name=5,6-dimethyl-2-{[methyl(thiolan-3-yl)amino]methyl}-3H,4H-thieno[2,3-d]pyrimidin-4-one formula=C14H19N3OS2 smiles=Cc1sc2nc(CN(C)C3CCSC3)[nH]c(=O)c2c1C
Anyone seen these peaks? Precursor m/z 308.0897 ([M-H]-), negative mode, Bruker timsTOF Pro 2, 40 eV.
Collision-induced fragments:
# +++ [> 30 %]
262.1012 [C13H16N3OS-], 222.0726, 193.0442 [C9H9N2OS-], 192.0356 [C9H8N2OS-], 152.0172
# ++ [5–30 %]
274.1024 [C14H16N3OS-], 232.0545 [C11H10N3OS-], 220.0599, 220.0552 [C10H10N3OS-], 179.0274 [C8H7N2OS-]
# + [≤ 5 %]
308.0909 [C14H18N3OS2-], 223.0816, 223.0716, 133.0392, 107.0628
